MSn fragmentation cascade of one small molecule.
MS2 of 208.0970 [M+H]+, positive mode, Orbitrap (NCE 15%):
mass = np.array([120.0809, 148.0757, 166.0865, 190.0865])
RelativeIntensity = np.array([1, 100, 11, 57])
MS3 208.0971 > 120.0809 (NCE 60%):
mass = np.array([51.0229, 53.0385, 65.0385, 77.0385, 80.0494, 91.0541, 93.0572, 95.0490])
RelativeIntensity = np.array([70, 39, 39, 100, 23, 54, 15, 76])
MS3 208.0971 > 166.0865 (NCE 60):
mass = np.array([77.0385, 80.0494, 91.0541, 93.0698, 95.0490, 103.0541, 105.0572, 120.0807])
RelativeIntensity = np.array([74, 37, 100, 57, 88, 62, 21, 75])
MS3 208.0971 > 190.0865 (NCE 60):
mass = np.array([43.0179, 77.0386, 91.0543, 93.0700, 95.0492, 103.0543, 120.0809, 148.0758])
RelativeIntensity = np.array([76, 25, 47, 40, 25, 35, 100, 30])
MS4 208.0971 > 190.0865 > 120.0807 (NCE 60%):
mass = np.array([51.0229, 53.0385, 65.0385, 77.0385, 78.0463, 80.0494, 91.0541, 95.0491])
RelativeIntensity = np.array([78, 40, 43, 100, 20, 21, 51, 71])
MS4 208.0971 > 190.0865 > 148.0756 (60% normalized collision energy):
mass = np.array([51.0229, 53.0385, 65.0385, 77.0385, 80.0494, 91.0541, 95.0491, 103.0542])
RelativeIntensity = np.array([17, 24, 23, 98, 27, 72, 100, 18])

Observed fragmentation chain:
C11H14NO3+ -(C3H4O3)-> C8H10N+
C11H14NO3+ -(C2H2O)-> C9H12NO2+
C11H14NO3+ -(H2O)-> C11H12NO2+ -(C3H2O2)-> C8H10N+
C11H14NO3+ -(H2O)-> C11H12NO2+ -(C2H2O)-> C9H10NO+
{"formula": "C11H13NO3", "smiles": "CC(=O)Nc1c(C)cc(C)cc1C(=O)O"}
